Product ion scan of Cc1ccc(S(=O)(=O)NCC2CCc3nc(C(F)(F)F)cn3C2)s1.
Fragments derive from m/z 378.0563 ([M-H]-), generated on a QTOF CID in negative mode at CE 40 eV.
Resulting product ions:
378.0575(333) [C14H15F3N3O2S2-], 216.0745(32) [C9H9F3N3-], 189.0645(1000) [C8H8F3N2-], 175.9848(296) [C5H6NO2S2-], 169.0575(35) [C8H7F2N2-], 160.9749(42) [C5H5O2S2-], 149.0520(48) [C8H6FN2-], 148.0257(472) [C5H10NS2-], 111.0152(28), 97.0124(90), 77.9660(53) [NO2S-], 64.9716(41) [HO2S-]
